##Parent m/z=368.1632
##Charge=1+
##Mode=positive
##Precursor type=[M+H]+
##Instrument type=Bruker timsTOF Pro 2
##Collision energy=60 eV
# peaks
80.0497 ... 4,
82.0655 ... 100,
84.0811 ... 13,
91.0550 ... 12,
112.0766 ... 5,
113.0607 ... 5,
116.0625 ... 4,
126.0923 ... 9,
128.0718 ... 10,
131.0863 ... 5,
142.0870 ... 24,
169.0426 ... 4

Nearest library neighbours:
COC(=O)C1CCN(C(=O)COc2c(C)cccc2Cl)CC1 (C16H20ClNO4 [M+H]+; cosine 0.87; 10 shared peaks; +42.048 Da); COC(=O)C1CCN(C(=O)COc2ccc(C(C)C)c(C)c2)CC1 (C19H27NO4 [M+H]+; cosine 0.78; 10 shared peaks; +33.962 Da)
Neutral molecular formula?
C19H26ClNO4
Best-matching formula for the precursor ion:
C19H27ClNO4+
Groups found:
ester, amide, methoxy, benzene ring, piperidine, aryl chloride
Best-matching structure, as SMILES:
COC(=O)C1CCN(C(=O)COc2cc(C(C)C)c(Cl)cc2C)CC1
Common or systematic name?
methyl 1-{2-[4-chloro-2-methyl-5-(propan-2-yl)phenoxy]acetyl}piperidine-4-carboxylate
